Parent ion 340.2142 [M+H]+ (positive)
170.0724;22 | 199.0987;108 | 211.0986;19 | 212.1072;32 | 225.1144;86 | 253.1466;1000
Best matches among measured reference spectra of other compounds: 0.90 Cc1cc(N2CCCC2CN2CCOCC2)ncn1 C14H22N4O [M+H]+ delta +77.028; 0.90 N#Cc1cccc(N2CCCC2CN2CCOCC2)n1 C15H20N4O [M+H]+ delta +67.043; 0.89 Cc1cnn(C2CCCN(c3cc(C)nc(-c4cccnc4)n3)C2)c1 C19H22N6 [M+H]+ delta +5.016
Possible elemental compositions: C17H30N3O2P (-1.9 ppm), C19H25N5O (+3.0 ppm), C14H25F4N5 (+6.8 ppm); 21 CHNOPSFCl formulas within 10 ppm
Which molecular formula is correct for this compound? C19H25N5O
Top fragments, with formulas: 253.1466 C15H17N4+; 225.1144 C13H13N4+; 199.0987 C11H11N4+
Name: 4-({1-[6-methyl-2-(pyridin-4-yl)pyrimidin-4-yl]pyrrolidin-2-yl}methyl)morpholine
Top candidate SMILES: Cc1cc(N2CCCC2CN2CCOCC2)nc(-c2ccncc2)n1
Instrument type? Bruker timsTOF Pro 2
CE: 40 eV
Collision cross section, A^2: 179.8
